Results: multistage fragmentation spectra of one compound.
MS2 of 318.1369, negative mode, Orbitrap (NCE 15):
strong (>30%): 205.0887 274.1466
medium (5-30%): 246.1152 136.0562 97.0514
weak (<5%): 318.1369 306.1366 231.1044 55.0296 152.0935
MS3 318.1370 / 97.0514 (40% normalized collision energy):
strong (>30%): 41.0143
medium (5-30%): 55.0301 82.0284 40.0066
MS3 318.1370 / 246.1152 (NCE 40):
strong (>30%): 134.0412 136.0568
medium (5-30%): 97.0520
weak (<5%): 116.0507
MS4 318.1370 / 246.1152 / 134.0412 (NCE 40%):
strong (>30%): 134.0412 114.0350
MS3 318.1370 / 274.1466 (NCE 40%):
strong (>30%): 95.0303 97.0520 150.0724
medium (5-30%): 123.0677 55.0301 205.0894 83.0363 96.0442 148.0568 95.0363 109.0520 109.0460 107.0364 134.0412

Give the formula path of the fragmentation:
C15H17FN5O2-, minus C12H12FNO2 gives C3H5N4-
C15H17FN5O2-, minus C3H4O2 gives C12H13FN5-, minus C4H8N4 gives C8H5FN-
C15H17FN5O2-, minus CO2 gives C14H17FN5-
{"adduct": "[M-H]-", "formula": "C15H18FN5O2", "smiles": "Cn1cnnc1N1CCN(C(C(=O)O)c2ccc(F)cc2)CC1"}
